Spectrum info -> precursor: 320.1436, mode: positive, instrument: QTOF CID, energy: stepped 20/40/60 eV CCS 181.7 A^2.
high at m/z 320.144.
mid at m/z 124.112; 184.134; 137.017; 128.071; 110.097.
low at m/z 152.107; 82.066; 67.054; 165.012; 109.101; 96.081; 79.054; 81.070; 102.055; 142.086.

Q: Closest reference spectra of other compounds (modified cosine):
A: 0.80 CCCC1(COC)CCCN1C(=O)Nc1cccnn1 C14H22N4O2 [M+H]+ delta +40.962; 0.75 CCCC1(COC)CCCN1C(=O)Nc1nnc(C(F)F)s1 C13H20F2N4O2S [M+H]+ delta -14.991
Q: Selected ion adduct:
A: [M+H]+
Q: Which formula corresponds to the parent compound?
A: C16H21N3O2S
Q: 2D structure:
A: CCCC1(COC)CCCN1C(=O)c1nc2cnccc2s1
